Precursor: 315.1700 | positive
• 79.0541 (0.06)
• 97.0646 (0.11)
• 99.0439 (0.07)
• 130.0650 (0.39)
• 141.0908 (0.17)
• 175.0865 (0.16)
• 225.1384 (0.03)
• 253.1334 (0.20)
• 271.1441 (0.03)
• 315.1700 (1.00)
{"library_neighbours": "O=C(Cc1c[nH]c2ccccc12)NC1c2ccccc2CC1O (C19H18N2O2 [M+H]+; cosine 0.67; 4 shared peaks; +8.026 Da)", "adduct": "[M+H]+", "candidate_formulas": "C8H20F2N8O3 (+0.3 ppm), C18H22N2O3 (-1.0 ppm), C13H22F4N2O2 (+3.1 ppm), C13H25F3N2OS (-4.0 ppm), C12H28Cl2N4O (-4.1 ppm); 18 CHNOPSFCl formulas within 5 ppm", "formula": "C18H22N2O3", "fragments": "253.1334 C16H17N2O+, 225.1384 C15H17N2+, 175.0865 C10H11N2O+, 141.0908 C8H13O2+, 130.0650 C9H8N+, 99.0439 C5H7O2+, 97.0646 C6H9O+, 79.0541 C6H7+", "groups": "amide, benzene ring, indole", "smiles": "O=C(Cn1ccc2ccccc21)NC1CCC2OCCOC2C1", "instrument": "Orbitrap ID-X", "collision_energy": "NCE 20%"}
